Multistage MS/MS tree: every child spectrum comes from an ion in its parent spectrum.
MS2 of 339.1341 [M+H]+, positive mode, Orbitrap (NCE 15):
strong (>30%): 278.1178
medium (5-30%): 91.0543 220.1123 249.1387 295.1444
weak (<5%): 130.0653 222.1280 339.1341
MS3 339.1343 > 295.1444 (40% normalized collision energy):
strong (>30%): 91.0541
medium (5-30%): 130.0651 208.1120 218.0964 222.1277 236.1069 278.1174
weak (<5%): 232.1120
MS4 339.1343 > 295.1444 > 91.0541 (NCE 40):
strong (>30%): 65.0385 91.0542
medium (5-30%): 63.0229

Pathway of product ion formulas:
C19H19N2O4+ -(CO2)-> C18H19N2O2+ -(C11H12N2O2)-> C7H7+
Formula: C19H18N2O4
Smiles: O=C(NC(Cc1c[nH]c2ccccc12)C(=O)O)OCc1ccccc1
